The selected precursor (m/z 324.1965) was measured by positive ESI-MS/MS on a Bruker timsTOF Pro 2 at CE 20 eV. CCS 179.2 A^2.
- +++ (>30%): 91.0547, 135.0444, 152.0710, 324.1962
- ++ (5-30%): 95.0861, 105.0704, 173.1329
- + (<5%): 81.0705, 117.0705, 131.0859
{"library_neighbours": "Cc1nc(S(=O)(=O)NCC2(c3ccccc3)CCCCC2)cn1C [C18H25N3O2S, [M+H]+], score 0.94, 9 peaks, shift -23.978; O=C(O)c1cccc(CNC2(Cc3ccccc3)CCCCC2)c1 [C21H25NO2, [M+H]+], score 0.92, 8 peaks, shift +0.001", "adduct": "[M+H]+", "neutral_mass": "323.1885", "formula": "C21H25NO2", "precursor_ion": "C21H26NO2+", "smiles": "O=C(O)c1ccc(CNC2CCCCC2Cc2ccccc2)cc1"}
